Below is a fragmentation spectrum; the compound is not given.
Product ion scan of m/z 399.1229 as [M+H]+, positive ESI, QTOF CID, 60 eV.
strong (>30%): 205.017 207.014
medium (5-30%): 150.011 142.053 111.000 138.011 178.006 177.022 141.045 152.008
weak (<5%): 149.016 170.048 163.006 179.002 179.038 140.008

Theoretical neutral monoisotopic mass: 398.1146. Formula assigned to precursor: C20H20ClN4O3+. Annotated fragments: 205.017 C10H6ClN2O+; 179.038 C9H8ClN2+; 177.022 C9H6ClN2+; 142.053 C9H6N2+; 141.045 C9H5N2+; 111.000 C6H4Cl+. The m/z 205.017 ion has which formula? C10H6ClN2O+. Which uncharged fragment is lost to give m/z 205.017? C10H14N2O2. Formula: C20H19ClN4O3. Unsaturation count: 13. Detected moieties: amide; benzene ring; pyrazole; aryl chloride. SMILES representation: c1cc(NC(=O)c2cnn(-c3cccc(Cl)c3)c2)cc(OCC(=O)NCC)c1.
